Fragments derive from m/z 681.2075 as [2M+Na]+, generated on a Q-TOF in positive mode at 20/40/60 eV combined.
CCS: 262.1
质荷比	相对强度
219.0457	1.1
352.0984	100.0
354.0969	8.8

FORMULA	C18H19NO3S
RDBE	10
SMILES	O=S(=O)(c1ccc2c(c1)CCCC2)N1CCOc2ccccc21
